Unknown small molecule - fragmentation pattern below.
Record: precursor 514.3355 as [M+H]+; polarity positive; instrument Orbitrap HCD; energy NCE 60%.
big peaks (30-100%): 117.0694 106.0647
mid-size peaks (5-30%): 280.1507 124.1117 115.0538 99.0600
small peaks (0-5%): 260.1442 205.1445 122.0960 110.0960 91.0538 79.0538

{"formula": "C29H41F2N5O", "name": "Maraviroc", "smiles": "Cc1nnc(C(C)C)n1C1CC2CCC(C1)N2CCC(NC(=O)C1CCC(F)(F)CC1)c1ccccc1"}
